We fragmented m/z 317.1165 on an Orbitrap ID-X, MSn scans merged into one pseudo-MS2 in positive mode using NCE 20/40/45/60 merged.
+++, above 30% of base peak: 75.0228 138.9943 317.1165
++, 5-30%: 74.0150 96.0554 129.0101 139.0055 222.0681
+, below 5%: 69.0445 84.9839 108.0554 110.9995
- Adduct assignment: [M+H]+
- Mass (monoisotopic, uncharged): 316.1091
- What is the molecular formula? C16H17ClN4O
- Proposed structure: O=C(c1ccccc1Cl)N1CCC(Nc2ccncn2)CC1
